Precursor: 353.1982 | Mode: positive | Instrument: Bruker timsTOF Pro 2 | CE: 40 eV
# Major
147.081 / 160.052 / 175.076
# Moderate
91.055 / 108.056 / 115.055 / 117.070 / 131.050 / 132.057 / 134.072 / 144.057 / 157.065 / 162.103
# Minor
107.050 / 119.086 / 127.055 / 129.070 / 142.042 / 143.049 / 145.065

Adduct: [M+H]+
Formula: C20H24N4O2
Smiles: COc1ccccc1C1CC1C(=O)NC1CCN(c2ncccn2)CC1
Name: (1R,2R)-2-(2-methoxyphenyl)-N-[1-(pyrimidin-2-yl)piperidin-4-yl]cyclopropane-1-carboxamide
